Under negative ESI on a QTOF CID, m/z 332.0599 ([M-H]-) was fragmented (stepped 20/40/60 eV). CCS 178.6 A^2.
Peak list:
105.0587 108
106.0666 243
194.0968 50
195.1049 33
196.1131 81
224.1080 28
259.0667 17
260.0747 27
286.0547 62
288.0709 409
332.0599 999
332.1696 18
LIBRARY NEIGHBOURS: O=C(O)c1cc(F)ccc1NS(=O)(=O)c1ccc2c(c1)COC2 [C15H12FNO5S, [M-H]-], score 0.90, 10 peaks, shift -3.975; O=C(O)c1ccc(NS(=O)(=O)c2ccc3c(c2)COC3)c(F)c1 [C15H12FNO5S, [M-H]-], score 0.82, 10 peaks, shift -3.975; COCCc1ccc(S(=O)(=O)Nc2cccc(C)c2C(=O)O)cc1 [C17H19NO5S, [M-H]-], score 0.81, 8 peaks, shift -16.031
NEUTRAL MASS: 333.0671
CANDIDATE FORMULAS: C16H15NO5S (+0.2 ppm), C11H16ClF4N3S (-5.4 ppm), C9H20NO8PS (+7.4 ppm), C14H18ClFNO3P (-7.5 ppm); 77 CHNOPSFCl formulas within 10 ppm
FORMULA: C16H15NO5S
PRECURSOR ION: C16H14NO5S-
FRAGMENTS: 288.0709 C15H14NO3S-; 286.0547 C15H12NO3S-; 106.0666 C7H8N-; 105.0587 C7H7N-
SMILES: Cc1cc(NS(=O)(=O)c2ccc3c(c2)COC3)ccc1C(=O)O
